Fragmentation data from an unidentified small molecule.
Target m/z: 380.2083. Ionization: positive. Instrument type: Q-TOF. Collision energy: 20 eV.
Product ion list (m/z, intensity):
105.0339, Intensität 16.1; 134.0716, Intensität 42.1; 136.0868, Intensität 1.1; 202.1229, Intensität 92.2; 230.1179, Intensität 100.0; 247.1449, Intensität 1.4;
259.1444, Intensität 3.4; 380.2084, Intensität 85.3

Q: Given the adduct [M+H]+, what is the neutral mass? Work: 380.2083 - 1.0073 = 379.2010 Da.
Formula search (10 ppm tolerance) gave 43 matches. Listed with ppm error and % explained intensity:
C21H25N5O2 +0.5 ppm, 100%
C21H33NOS2 +1.8 ppm, 100%
C18H26FN5O3 -2.5 ppm, 100%
C16H26ClN9 +2.8 ppm, 100%
The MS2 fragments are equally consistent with C21H25N5O2 and with C16H26ClN9; C21H25N5O2 is the formula (+0.5 ppm, RDBE 12).
Given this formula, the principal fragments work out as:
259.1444 C15H19N2O2+, loss of C6H7N3
230.1179 C14H16NO2+, loss of C7H10N4
202.1229 C13H16NO+, loss of C8H10N4O
134.0716 C7H8N3+, loss of C14H18N2O2
105.0339 C7H5O+, loss of C14H21N5O; benzoyl
The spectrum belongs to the C21H25N5O2 compound CC1(C(=O)N2CCc3nc(N)ncc3C2)CCCN(C(=O)c2ccccc2)C1.
